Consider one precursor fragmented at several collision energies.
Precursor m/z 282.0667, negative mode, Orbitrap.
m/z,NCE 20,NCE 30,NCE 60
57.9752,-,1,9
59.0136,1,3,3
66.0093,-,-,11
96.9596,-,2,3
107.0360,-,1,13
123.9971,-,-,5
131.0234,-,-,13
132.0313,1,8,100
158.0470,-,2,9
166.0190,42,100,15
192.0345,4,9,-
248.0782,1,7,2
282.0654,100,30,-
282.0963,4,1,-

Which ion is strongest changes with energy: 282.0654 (C10H12N5O3S-) at the low end, 132.0313 (C5H2N5-) at the high end.
Q: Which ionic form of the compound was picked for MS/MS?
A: [M-H]-
Q: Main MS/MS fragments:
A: 166.0190 C5H4N5S-, 132.0313 C5H2N5-, 131.0234 C5HN5-
Q: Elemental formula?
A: C10H13N5O3S
Q: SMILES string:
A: Nc1nc(S)c2ncn(C3CC(O)C(CO)O3)c2n1
